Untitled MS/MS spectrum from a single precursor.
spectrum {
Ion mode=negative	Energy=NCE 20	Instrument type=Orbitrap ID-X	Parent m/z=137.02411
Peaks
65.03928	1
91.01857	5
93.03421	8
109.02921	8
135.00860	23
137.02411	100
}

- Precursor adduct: [M-H]-
- Label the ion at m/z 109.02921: C6H5O2-
- NEUTRAL_LOSSES: CO (carbon monoxide) to 109.02921
- Top-ranked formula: C7H6O3
- What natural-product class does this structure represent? Shikimates and Phenylpropanoids / Phenolic acids (C6-C1)
- Identify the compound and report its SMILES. C(=O)c1ccc(O)cc1O
- Title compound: 2,4-DIHYDROXYBENZALDEHYDE
- Source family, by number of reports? Moraceae
